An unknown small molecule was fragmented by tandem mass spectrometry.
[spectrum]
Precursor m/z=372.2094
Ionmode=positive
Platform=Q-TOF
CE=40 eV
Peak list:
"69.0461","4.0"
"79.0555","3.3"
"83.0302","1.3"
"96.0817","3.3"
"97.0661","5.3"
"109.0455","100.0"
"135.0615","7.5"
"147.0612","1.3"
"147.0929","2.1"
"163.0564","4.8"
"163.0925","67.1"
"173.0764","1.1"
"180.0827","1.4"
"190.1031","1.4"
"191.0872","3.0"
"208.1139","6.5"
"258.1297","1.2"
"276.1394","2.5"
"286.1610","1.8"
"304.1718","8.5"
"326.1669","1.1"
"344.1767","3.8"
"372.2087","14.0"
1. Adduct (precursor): [M+H]+
2. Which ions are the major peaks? 304.1718 C18H23FNO2+; 163.0925 C11H12F+; 109.0455 C7H6F+
3. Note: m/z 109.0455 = C7H6F+
4. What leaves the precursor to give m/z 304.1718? C3H4N2
5. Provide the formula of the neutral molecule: C21H26FN3O2
6. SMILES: O=C(NC1CC(Cn2ccnc2)CC1O)C1(Cc2cccc(F)c2)CCC1
